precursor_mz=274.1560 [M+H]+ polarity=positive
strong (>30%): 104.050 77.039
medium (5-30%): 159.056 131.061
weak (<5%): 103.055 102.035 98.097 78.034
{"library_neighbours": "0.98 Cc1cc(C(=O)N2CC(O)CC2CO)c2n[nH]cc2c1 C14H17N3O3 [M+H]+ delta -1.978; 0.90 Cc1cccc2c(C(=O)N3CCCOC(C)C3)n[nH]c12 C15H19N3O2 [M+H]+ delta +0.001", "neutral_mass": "273.1477", "formula": "C15H19N3O2", "fragments": "159.056 C9H7N2O+, 131.061 C8H7N2+, 104.050 C7H6N+, 98.097 C6H12N+, 77.039 C6H5+", "smiles": "Cc1cc(C(=O)N2CCCC2(C)CO)c2n[nH]cc2c1", "name": "[2-methyl-1-(5-methyl-2H-indazole-7-carbonyl)pyrrolidin-2-yl]methanol", "instrument": "Bruker timsTOF Pro 2", "collision_energy": "60 eV", "ccs": "163.7"}
